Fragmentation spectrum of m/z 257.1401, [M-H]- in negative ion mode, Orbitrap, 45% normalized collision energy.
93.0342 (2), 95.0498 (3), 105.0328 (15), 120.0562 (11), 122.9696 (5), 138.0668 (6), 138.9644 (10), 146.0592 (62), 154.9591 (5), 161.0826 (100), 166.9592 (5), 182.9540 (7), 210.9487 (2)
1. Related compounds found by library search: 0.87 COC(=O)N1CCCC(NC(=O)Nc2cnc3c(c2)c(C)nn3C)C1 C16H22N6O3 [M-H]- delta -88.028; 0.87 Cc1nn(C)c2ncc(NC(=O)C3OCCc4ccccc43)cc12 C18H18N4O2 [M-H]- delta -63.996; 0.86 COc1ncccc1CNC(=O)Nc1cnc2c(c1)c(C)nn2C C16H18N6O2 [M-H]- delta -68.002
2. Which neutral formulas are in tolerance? C9H18F4N4 (+2.4 ppm), C13H22O5 (+2.5 ppm), C14H18N4O (-2.7 ppm), C6H20ClFN8 (-3.8 ppm); 6 CHNOPSFCl formulas within 5 ppm
3. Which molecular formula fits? C14H18N4O
4. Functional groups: amide; pyridine; pyrazole
5. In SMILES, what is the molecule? Cc1nn(C)c2ncc(NC(=O)C3CC3(C)C)cc12
